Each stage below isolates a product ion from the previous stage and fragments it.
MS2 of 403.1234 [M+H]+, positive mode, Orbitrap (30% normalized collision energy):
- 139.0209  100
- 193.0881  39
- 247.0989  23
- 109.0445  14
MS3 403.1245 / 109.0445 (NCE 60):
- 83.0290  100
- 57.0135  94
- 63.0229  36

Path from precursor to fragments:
C19H20FN4O3S+, minus C12H14N4O3S gives C7H6F+
FORMULA: C19H19FN4O3S
SMILES: Cc1ccc(S(=O)(=O)CCC(=O)Nc2ncn(Cc3cccc(F)c3)n2)cc1
